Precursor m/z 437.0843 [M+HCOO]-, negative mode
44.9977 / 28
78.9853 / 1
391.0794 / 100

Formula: C18H20N2O4S2
Smiles: CS(=O)(=O)c1csc(C(=O)N2CCC(NC(=O)c3ccccc3)CC2)c1
Instrument: Orbitrap ID-X
Collision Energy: NCE 20
